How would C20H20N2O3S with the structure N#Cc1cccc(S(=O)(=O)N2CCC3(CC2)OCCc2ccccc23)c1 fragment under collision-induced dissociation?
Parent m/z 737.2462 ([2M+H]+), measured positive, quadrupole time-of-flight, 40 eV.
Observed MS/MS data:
105.068, 10 / 141.071, 3 / 157.102, 7 / 169.104, 3 / 369.127, 100
Collision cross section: 264.7
